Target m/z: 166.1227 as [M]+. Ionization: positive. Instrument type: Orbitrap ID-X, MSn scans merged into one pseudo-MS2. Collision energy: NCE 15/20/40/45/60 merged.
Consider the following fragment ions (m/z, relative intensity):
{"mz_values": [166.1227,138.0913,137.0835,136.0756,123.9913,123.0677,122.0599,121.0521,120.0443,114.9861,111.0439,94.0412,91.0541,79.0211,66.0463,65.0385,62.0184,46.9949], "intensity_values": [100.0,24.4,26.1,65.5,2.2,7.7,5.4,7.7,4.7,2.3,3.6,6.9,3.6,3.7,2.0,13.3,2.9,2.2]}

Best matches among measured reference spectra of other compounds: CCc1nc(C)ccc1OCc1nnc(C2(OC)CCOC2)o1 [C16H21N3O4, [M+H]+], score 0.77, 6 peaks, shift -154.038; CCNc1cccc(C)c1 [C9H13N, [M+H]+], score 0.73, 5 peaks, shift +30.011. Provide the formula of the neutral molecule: C10H16NO+. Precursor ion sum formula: C10H16NO+. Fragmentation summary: 138.0913 C8H12NO+, 137.0835 C8H11NO+, 136.0756 C8H10NO+, 123.0677 C7H9NO+, 122.0599 C7H8NO+, 121.0521 C7H7NO+, 94.0412 C6H6O+, 65.0385 C5H5+. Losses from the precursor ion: C2H4 (ethylene) to 138.0913. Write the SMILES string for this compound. CC[N+](C)(C)c1cccc(O)c1. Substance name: edrophonium.
